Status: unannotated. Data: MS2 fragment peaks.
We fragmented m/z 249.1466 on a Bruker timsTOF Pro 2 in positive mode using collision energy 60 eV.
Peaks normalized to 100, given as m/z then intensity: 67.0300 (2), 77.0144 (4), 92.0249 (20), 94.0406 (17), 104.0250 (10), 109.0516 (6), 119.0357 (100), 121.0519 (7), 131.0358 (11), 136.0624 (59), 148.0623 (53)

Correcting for [M+H]+, the parent compound comes out at 249.1466 - 1.0073 = 248.1393 Da.
My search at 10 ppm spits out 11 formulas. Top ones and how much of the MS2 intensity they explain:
C11H16N6O +3.1 ppm, 100%
C9H21N4O2P -3.6 ppm, 43%
C10H21ClN4O -4.3 ppm, 42%
C10H20N2O5 +8.5 ppm, 57%
Going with C11H16N6O here - most fragments fit it, +3.1 ppm off, RDBE 7.
Observed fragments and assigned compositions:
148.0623 C6H6N5+, loss of C5H11NO
136.0624 C5H6N5+, loss of C6H11NO; protonated adenine
131.0358 C6H3N4+, loss of C5H14N2O
119.0357 C5H3N4+, loss of C6H14N2O
104.0250 C5H2N3+, loss of C6H15N3O
Pieces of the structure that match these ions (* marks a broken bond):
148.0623 *Cn1cnc2c(N)ncnc21
136.0624 *n1cnc2c(N)ncnc21
131.0358 *Cn1cnc2c(*)ncnc21
119.0357 *c1ncnc2c1ncn2*
Structure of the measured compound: 2-(6-amino-9H-purin-9-yl)-N-(butan-2-yl)acetamide, C11H16N6O, CCC(C)NC(=O)Cn1cnc2c(N)ncnc21.
Stereoisomers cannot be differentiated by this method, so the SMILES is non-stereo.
